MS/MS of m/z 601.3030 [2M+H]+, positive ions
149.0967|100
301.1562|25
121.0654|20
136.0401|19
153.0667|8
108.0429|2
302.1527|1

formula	C17H20N2O3
precursor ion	C34H41N4O6+
smiles	CCC(NC(=O)Cn1ccccc1=O)c1ccc(OC)cc1
instrument	Bruker timsTOF Pro 2
collision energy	20/40/60 eV combined
ccs	234.0
